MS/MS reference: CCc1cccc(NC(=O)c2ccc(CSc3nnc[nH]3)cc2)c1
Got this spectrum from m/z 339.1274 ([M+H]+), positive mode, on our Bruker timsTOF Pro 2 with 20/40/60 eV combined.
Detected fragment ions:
89.039 17 C7H5+
90.047 52 C7H6+
91.055 24 C7H7+
118.042 48
119.050 60 C8H7O+
121.011 8 C7H5S+
146.060 16 C9H8NO+
149.006 24 C8H5OS+
180.082 11 C13H10N+
210.128 15 C15H16N+
218.039 66 C10H8N3OS+
238.123 100 C16H16NO+
Collision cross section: 191.6
